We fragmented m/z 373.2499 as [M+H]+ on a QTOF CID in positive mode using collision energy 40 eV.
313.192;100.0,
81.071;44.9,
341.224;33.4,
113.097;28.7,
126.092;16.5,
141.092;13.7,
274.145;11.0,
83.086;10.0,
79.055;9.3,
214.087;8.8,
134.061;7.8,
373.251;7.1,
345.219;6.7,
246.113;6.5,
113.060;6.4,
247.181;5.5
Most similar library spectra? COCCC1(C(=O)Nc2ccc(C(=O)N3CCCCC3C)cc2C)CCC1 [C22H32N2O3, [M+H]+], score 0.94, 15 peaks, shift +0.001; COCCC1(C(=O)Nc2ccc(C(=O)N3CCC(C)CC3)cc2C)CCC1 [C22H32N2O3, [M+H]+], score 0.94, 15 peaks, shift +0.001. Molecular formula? C22H32N2O3. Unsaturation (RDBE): 8. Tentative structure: COCCC1(C(=O)Nc2ccc(C(=O)N3CCCC(C)C3)cc2C)CCC1. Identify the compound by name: 1-(2-methoxyethyl)-N-[2-methyl-4-(3-methylpiperidine-1-carbonyl)phenyl]cyclobutane-1-carboxamide.
